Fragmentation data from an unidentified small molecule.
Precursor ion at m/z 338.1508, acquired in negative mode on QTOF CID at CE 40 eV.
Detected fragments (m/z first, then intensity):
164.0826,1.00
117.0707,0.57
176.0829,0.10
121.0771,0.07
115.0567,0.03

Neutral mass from [M-H]-: 338.1508 + 1.0073 = 339.1581 Da.
46 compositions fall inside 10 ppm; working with C19H21N3O3 (-0.6 ppm; RDBE 11).
Identify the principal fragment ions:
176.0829 C9H10N3O-, loss of C10H10O2
164.0826 C8H10N3O-, loss of C11H10O2
121.0771 C7H9N2-, loss of C12H11NO3
117.0707 C9H9-, loss of C10H11N3O3
Best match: c1ccccc1C1CN(C(=O)c2n[nH]c3c2CCCC3)CC1C(=O)O [C19H21N3O3]
Positional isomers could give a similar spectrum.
